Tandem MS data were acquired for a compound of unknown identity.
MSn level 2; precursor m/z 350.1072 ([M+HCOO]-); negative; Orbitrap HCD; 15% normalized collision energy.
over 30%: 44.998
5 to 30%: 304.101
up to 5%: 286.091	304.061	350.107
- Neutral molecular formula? C16H19NO3S
- Report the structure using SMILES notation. Cc1cc(C(=O)NCC2(O)CCCc3sccc32)c(C)o1
